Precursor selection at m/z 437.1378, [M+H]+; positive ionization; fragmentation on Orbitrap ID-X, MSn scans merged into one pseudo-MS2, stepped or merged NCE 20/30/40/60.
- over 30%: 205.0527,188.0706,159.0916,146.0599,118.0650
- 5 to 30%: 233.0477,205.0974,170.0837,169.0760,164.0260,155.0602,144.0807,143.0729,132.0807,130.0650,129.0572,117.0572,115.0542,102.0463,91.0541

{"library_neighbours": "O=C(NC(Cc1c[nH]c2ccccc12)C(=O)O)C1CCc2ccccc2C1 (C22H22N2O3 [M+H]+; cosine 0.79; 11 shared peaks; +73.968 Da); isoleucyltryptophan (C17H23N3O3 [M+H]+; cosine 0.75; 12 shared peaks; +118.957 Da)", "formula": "C23H21ClN4O3", "rdbe": "15", "smiles": "Cc1[nH]nc(-c2ccc(Cl)cc2)c1CC(=O)NC(Cc1c[nH]c2ccccc12)C(=O)O"}
